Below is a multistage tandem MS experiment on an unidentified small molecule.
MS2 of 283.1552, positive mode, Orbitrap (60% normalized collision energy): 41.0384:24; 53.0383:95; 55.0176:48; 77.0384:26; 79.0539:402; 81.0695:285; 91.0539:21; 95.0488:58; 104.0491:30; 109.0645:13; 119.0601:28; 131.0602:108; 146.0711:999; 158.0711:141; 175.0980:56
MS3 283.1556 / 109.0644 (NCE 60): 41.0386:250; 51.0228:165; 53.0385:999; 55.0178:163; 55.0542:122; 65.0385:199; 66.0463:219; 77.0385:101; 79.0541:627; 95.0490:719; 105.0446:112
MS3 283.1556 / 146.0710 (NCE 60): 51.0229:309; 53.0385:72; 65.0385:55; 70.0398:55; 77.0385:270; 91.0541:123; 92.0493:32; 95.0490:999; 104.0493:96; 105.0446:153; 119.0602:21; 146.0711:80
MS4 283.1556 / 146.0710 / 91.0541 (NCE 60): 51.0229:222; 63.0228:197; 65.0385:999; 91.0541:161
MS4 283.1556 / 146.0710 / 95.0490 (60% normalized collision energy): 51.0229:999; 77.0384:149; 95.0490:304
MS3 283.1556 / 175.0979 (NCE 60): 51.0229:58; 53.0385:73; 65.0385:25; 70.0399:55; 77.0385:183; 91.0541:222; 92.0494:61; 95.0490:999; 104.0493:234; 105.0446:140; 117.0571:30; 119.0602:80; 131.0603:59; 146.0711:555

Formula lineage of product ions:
C16H19N4O+, minus C9H10N4 gives C7H9O+
C16H19N4O+, minus C8H11NO gives C8H8N3+, minus CHN3 gives C7H7+
C16H19N4O+, minus C7H8O gives C9H11N4+
adduct: [M+H]+
formula: C16H18N4O
smiles: O=C(NCc1nncn1-c1ccccc1)C1CC12CCC2
